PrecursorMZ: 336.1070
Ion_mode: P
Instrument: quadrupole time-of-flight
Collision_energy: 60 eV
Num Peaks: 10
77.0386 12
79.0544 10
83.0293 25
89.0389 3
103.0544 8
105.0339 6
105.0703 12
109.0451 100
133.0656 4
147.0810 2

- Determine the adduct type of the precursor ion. [M+H]+
- What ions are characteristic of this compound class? 109.0451 = fluorobenzyl, 77.0386 = phenyl
- Based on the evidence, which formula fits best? C17H18FNO3S
- From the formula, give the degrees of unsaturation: 9
- SMILES: Fc1cccc(CN(C)S(=O)(=O)c2ccc3c(c2)CCCO3)c1
